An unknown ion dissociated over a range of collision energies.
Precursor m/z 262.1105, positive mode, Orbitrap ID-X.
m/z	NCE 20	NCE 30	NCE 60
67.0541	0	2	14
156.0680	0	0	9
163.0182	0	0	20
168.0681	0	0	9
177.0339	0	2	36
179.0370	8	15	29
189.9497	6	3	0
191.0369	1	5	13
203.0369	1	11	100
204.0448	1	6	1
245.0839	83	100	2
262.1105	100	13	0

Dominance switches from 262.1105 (C14H17ClN3+) to 203.0369 (C11H8ClN2+) across the collision energy range.
Q: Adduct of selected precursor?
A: [M+H]+
Q: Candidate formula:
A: C14H16ClN3
Q: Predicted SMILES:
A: C1CC1C(N)CNc1ccnc2cc(Cl)ccc12
